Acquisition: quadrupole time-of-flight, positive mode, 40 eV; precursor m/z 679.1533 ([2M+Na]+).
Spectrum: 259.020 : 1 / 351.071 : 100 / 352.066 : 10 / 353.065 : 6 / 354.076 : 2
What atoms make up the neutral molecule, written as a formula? C16H16N4S2
Annotate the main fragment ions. 351.071 C16H16N4NaS2+
